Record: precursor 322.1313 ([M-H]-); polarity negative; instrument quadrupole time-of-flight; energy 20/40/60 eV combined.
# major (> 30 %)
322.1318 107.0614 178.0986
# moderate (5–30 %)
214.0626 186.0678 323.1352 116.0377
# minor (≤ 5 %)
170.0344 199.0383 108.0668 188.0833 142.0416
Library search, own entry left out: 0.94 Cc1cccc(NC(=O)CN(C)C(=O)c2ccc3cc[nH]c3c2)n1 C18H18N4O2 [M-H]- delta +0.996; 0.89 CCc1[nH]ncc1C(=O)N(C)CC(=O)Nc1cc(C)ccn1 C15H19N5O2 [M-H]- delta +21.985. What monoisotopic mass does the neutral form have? 323.1382. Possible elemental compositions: C17H17N5O2 (+1.1 ppm), C14H18FN5O3 (-2.4 ppm), C10H22N5O5P (+8.4 ppm), C14H27ClNO3P (-9.7 ppm); 34 CHNOPSFCl formulas within 10 ppm. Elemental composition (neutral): C17H17N5O2. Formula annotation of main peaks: 214.0626 C11H8N3O2-; 199.0383 C10H5N3O2-; 186.0678 C10H8N3O-; 178.0986 C9H12N3O-; 170.0344 C9H4N3O-; 116.0377 C7H4N2-; 107.0614 C6H7N2-. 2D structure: Cc1ccc(NC(=O)CN(C)C(=O)c2ccc3[nH]cnc3c2)nc1. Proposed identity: 2-[1-(1H-1,3-benzodiazol-5-yl)-N-methylformamido]-N-(5-methylpyridin-2-yl)acetamide.
